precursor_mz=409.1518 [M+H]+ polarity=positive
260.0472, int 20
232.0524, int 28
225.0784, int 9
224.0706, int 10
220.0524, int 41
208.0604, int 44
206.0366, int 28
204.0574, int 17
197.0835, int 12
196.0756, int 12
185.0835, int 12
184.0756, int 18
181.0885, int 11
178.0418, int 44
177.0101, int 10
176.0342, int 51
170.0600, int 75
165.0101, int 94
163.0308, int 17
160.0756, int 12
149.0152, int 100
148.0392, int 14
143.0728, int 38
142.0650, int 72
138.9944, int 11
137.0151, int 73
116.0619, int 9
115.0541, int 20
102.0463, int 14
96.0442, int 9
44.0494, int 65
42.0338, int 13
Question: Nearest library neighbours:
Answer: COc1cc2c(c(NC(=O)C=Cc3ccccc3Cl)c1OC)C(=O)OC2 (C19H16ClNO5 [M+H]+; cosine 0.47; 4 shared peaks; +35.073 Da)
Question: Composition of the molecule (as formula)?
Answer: C20H25ClN2O5
Question: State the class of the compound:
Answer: Organoheterocyclic compounds > Pyridines and derivatives > Hydropyridines
Question: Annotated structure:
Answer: CCOC(=O)C1=C(COCCN)NC(C)=C(C(=O)OC)C1c1ccccc1Cl
Question: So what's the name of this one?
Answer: Levamlodipine
Question: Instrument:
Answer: Orbitrap ID-X
Question: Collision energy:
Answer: NCE 60
